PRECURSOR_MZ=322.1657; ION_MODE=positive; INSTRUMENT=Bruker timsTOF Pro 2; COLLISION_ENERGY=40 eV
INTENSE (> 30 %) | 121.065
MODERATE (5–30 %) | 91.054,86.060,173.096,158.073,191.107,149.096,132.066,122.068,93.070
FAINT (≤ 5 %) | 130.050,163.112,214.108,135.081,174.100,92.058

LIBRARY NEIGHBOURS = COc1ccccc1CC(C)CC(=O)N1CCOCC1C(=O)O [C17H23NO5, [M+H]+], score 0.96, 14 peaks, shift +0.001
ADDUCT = [M+H]+
CANDIDATE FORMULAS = C17H23NO5 (+2.5 ppm), C10H21ClFN9 (-2.6 ppm), C11H24N5O4P (+5.7 ppm); 24 CHNOPSFCl formulas within 10 ppm
FORMULA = C17H23NO5
SMILES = COc1ccccc1CC(C)CC(=O)N1CCOC(C(=O)O)C1
